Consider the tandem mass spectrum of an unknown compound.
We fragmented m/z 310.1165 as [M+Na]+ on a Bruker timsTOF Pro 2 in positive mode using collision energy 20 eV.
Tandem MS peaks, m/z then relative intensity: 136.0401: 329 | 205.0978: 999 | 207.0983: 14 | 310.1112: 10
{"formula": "C15H17N3O3", "groups": "tertiary amine; nitro; benzene ring", "smiles": "Cc1cc(CN(Cc2ccccc2[N+](=O)[O-])C2CC2)no1"}
